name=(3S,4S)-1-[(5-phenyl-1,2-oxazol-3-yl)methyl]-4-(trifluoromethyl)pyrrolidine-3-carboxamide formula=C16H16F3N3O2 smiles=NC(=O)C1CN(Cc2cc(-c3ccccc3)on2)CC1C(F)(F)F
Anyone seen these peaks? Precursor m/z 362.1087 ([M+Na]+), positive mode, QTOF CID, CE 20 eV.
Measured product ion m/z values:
BEGIN PEAKS
362.108 ... 889
195.074 ... 999
150.055 ... 50
END PEAKS
Collision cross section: 181.9
